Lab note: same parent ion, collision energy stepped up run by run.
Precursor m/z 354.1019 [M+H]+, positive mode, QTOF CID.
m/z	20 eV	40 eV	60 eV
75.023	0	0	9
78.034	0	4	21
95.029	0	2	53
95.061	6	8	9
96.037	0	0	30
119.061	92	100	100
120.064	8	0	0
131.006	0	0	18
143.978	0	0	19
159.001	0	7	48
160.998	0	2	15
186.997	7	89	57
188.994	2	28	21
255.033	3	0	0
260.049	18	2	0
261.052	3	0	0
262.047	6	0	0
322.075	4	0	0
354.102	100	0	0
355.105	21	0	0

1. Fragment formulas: 260.049 C11H12ClFNO3+, 186.997 C8H5ClFO2+, 159.001 C7H5ClFO+, 131.006 C6H5ClF+, 96.037 C6H5F+, 95.029 C6H4F+, 78.034 C5H4N+
2. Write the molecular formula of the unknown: C16H17ClFN3O3
3. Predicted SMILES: C1C(OC)CC(c2ncc[nH]2)N1C(=O)c1cc(OC)cc(Cl)c1F
4. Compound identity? 2-[(4R)-1-(3-chloro-2-fluoro-5-methoxybenzoyl)-4-methoxypyrrolidin-2-yl]-1H-imidazole
